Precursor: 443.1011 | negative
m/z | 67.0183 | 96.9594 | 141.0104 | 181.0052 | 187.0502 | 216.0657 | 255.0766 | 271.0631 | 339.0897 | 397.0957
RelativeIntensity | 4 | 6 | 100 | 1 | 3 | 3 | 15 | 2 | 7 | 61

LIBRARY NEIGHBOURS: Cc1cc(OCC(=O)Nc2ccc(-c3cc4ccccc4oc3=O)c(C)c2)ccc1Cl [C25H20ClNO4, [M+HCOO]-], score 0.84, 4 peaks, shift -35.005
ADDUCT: [M+HCOO]-
NEUTRAL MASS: 398.1033
FORMULA: C21H19ClN2O4
FRAGMENTS: 397.0957 C21H18ClN2O4-; 339.0897 C19H16ClN2O2-; 255.0766 C14H11N2O3-
GROUPS: amide; benzene ring; furan; aryl chloride
SMILES: Cc1ccc(NC(=O)c2ccco2)cc1NC(=O)COc1ccc(Cl)cc1C
INSTRUMENT: Orbitrap ID-X
COLLISION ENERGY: merged NCE 20/30/60
